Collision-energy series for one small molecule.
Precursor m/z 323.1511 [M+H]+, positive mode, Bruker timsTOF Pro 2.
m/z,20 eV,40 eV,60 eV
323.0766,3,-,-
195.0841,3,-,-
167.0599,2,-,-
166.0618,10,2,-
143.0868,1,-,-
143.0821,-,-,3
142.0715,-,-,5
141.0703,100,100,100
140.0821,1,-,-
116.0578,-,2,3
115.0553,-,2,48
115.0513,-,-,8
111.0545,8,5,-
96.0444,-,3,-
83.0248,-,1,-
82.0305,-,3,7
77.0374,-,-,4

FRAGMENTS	166.0618 C7H8N3O2+; 141.0703 C11H9+
FORMULA	C18H18N4O2
SMILES	Cc1noc(C2CN(C(=O)NCc3cccc4ccccc34)C2)n1
